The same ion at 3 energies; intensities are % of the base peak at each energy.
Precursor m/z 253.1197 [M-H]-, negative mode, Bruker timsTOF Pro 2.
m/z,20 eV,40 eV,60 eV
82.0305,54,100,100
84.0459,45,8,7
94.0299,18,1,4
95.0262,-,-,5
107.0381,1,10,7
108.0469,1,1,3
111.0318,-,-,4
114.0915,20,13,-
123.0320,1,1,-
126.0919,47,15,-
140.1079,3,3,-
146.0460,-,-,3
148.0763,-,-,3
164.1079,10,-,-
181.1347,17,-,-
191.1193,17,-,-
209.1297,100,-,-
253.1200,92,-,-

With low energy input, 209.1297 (C11H17N2O2-) is the prominent product ion; with high energy input, 82.0305 (C4H4NO-) is.
Fragments	209.1297 C11H17N2O2-; 191.1193 C11H15N2O-; 181.1347 C10H17N2O-; 126.0919 C7H12NO-; 114.0915 C6H12NO-; 94.0299 C5H4NO-; 84.0459 C4H6NO-; 82.0305 C4H4NO-
Formula	C12H18N2O4
Smiles	Cc1ncoc1C(=O)N(CC(=O)O)CC(C)(C)C
